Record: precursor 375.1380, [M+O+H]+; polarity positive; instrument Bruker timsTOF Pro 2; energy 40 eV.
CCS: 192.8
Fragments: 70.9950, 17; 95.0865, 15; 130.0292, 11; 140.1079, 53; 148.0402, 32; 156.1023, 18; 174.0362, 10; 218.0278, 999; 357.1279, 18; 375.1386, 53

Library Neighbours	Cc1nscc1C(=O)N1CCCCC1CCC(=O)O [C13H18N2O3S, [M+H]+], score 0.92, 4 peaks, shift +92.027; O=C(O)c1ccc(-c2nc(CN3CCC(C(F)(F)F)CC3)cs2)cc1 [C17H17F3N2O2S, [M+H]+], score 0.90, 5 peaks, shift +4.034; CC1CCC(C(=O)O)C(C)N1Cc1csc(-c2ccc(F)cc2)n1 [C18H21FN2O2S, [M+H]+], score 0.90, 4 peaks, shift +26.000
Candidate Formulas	C19H22N2O3S (+1.9 ppm), C17H19FN6S (-5.0 ppm), C18H21F3O4 (-9.5 ppm); 92 CHNOPSFCl formulas within 10 ppm
Formula	C19H22N2O3S
Smiles	O=C(O)c1ccc(-c2nc(CN3CC4CCC(O)CC4C3)cs2)cc1
Name	rac-4-(4-{[(3aR,5R,7aS)-5-hydroxy-octahydro-1H-isoindol-2-yl]methyl}-1,3-thiazol-2-yl)benzoic acid
